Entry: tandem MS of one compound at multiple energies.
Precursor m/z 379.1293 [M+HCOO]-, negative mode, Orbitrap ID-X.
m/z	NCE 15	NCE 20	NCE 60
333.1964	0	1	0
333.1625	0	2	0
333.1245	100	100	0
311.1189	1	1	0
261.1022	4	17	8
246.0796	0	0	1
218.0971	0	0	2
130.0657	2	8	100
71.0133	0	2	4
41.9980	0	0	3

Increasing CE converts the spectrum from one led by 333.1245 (C20H17N2O3-) to one led by 130.0657 (C9H8N-).
What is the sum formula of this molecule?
C20H18N2O3
Give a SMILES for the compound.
Cc1[nH]c2ccccc2c1C1c2ccccc2C(=O)N1CCC(=O)O
